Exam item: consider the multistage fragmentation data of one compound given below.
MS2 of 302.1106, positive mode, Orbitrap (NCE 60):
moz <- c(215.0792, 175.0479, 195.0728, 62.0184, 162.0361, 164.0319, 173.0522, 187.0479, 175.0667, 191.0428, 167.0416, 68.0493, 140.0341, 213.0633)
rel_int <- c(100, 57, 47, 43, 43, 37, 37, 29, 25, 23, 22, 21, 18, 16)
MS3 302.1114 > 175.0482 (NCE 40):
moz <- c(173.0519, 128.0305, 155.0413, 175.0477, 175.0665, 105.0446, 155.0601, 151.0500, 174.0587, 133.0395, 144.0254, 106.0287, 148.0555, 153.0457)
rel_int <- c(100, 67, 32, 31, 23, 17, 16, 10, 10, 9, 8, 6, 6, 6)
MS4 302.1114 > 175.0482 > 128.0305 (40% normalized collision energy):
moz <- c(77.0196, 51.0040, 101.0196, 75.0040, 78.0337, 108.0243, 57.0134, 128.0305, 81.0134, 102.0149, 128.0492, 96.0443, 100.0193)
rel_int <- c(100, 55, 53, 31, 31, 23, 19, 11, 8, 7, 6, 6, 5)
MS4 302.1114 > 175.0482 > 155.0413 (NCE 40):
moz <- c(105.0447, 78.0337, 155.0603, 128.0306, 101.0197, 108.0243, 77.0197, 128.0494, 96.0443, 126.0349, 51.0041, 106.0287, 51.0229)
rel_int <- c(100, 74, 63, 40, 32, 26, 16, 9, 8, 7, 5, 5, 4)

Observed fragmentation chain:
C13H15F3N3O2+ -(C6H9NO2)-> C7H6F3N2+ -(CH2FN)-> C6H4F2N+
C13H15F3N3O2+ -(C6H9NO2)-> C7H6F3N2+ -(FH)-> C7H5F2N2+
adduct	[M+H]+
formula	C13H14F3N3O2
smiles	O=C1OCCN1C1CCN(c2cccc(C(F)(F)F)n2)C1
